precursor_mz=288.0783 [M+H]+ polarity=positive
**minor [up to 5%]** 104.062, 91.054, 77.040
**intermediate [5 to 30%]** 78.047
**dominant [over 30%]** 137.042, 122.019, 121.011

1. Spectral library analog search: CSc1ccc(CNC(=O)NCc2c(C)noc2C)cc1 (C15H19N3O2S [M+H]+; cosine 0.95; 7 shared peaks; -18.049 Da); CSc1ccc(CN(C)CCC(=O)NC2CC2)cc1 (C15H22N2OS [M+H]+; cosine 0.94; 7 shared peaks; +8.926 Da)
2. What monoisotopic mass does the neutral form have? 287.0704
3. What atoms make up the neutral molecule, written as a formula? C12H12F3N3S
4. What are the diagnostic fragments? 91.054 = benzyl/tropylium, 77.040 = phenyl
5. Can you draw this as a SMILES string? c1[nH]c(NCc2ccc(SC)cc2)nc1C(F)(F)F
6. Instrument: Bruker timsTOF Pro 2
7. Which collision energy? 60 eV
8. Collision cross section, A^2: 162.0
